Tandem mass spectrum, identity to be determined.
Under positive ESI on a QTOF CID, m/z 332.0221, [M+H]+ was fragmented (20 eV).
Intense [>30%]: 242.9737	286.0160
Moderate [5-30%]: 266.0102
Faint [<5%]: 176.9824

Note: [M+H]+ assumed; M = 332.0221 - 1.0073 = 331.0148 Da.
Formula: C10H9F4NO5S, +3.2 ppm, RDBE 5 (one of 90 candidates at 10 ppm).
Going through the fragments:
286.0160 C9H8F4NO3S+, loss of formic acid (or H2O + CO) (CH2O2)
242.9737 C7H3F4O3S+, loss of C3H7NO2
Matched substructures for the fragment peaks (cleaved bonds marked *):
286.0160 *C(C)NS(=O)(=O)c1c(F)cccc1OC(F)(F)F
242.9737 *S(=O)(=O)c1c(F)cccc1OC(F)(F)F
Identified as 2-[2-fluoro-6-(trifluoromethoxy)benzenesulfonamido]propanoic acid (C10H9F4NO5S); SMILES: CC(NS(=O)(=O)c1c(F)cccc1OC(F)(F)F)C(=O)O
